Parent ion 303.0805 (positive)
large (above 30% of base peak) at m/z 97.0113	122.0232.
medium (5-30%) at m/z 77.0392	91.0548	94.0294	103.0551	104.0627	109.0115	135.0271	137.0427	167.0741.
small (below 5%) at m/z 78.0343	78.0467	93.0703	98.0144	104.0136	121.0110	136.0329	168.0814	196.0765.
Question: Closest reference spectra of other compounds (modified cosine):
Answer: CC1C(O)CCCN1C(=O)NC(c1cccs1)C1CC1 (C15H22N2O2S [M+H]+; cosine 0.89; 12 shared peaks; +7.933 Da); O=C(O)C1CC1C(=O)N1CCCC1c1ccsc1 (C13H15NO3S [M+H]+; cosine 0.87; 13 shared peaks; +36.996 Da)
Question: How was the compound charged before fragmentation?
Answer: [M+H]+
Question: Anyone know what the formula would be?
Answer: C15H14N2O3S
Question: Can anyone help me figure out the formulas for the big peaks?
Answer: 122.0232 C6H4NO2+, 97.0113 C5H5S+, 94.0294 C5H4NO+
Question: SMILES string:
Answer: O=C(O)c1cccc(C(=O)N2CCCC2c2cccs2)n1
Question: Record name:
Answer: 6-[2-(thiophen-2-yl)pyrrolidine-1-carbonyl]pyridine-2-carboxylic acid
Question: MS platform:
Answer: Bruker timsTOF Pro 2
Question: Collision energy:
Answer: 60 eV
